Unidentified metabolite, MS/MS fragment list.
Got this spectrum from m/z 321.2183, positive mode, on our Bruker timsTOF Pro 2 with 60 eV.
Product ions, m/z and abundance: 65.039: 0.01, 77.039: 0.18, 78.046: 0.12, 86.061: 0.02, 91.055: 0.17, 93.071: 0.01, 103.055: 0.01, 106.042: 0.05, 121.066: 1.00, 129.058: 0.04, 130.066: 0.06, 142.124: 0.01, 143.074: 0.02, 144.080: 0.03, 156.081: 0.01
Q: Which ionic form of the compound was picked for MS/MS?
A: [M+H]+
Q: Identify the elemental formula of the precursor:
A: C18H29N2O3+
Q: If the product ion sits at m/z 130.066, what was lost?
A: C9H21NO3
Q: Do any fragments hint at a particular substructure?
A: 121.066 = methoxybenzyl; 91.055 = benzyl/tropylium; 77.039 = phenyl
Q: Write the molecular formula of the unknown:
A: C18H28N2O3
Q: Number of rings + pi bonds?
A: 6
Q: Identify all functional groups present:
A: amide; methoxy; tertiary amine; benzene ring; morpholine
Q: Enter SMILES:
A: CCC1(C)COCCN1CC(=O)N(C)Cc1ccc(OC)cc1
Q: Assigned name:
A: 2-(3-ethyl-3-methylmorpholin-4-yl)-N-[(4-methoxyphenyl)methyl]-N-methylacetamide
